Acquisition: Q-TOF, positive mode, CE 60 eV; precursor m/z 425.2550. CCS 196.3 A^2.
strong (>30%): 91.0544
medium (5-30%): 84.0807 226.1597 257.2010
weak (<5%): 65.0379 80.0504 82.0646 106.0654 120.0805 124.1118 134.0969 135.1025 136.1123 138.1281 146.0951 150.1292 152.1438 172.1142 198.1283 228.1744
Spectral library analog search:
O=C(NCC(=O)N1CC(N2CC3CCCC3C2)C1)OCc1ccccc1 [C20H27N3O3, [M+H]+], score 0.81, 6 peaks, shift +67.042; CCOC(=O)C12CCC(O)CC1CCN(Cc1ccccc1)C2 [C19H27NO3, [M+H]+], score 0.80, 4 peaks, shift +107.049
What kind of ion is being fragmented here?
[M+H]+
Neutral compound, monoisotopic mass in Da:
424.2474
Formula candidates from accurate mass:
C24H32N4O3 (+0.7 ppm), C16H36N6O5S (+2.2 ppm), C23H36O7 (+3.8 ppm); 69 CHNOPSFCl formulas within 10 ppm
Elemental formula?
C24H32N4O3
Assign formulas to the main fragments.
257.2010 C17H25N2+, 226.1597 C16H20N+, 136.1123 C9H14N+, 91.0544 C7H7+, 84.0807 C5H10N+
Output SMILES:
N(Cc1ccco1)C(=O)NC(=O)CN1CCCC1C1CCN(Cc2ccccc2)CC1
What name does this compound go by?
3-{2-[2-(1-benzylpiperidin-4-yl)pyrrolidin-1-yl]acetyl}-1-[(furan-2-yl)methyl]urea
